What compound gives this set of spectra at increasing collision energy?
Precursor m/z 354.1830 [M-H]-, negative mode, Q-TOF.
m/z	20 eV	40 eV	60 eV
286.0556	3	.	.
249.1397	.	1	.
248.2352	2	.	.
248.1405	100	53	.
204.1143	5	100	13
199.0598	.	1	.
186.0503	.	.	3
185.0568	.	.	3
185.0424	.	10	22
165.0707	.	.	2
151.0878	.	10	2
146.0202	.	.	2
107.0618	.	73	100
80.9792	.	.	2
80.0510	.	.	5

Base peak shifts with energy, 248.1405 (C13H18N3O2-) first, then 107.0618 (C6H7N2-) at the top of the ramp.
What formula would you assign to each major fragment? 248.1405 C13H18N3O2-, 204.1143 C11H14N3O-, 151.0878 C8H11N2O-, 107.0618 C6H7N2-. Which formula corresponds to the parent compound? C20H25N3O3. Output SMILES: CC1Cc2c(C(=O)N3Cc4ccccc4OC(C)(C)C3)n[nH]c2C(C)O1.
